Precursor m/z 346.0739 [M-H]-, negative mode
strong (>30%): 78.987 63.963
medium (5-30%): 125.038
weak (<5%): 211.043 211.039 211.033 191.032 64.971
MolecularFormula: C15H16F3NO3S. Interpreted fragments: 125.038 C10H5-, 78.987 CH3O2S-, 63.963 O2S-. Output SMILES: O=C(NC1CCS(=O)(=O)C1)C1CC1c1cccc(C(F)(F)F)c1. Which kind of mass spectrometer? Bruker timsTOF Pro 2. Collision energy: 60 eV. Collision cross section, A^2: 182.7.
